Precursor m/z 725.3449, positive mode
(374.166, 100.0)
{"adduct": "[2M+Na]+", "neutral_mass": "351.1770", "formula": "C15H24F3N3O3", "precursor_ion": "C30H48F6N6NaO6+", "instrument": "Bruker timsTOF Pro 2", "collision_energy": "40 eV", "ccs": "248.5"}
